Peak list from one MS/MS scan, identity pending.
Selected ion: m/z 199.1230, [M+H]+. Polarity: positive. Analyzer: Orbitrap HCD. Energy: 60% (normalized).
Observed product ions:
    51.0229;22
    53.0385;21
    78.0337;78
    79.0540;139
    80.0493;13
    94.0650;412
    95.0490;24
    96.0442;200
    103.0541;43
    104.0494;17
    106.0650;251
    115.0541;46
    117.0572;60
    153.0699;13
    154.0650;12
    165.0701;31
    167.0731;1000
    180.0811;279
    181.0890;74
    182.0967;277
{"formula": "C13H14N2", "smiles": "NC(Cc1ccccn1)c1ccccc1", "name": "Lanicemine"}
